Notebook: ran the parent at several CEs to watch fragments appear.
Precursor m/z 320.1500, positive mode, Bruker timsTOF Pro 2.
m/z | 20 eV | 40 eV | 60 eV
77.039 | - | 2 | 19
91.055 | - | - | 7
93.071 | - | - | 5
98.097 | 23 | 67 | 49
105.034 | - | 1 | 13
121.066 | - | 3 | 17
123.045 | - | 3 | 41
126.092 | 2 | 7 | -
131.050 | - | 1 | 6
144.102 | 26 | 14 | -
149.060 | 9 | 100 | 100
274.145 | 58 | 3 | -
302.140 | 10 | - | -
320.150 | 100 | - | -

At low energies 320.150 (C17H22NO5+) dominates the spectrum; 149.060 (C9H9O2+) does so at high energies.
adduct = [M+H]+
formula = C17H21NO5
smiles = CC1(C(=O)O)CCCN(C(=O)Cc2ccc3c(c2)OCCO3)C1
